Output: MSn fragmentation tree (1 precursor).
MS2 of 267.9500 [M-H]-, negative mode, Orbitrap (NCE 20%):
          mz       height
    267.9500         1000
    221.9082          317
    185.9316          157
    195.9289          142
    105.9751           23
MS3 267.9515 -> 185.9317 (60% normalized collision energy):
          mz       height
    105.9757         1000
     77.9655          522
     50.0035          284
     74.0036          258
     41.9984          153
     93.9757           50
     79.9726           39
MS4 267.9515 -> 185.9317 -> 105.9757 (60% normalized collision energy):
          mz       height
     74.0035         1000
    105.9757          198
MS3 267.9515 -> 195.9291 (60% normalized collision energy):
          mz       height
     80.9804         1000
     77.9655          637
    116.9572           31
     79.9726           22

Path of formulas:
C7H7ClNO4S2- -(C2H7ClO)-> C5NO3S2-
C7H7ClNO4S2- -(C3H4O2)-> C4H3ClNO2S2-
formula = C7H8ClNO4S2
smiles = CCOC(=O)NS(=O)(=O)c1ccc(Cl)s1
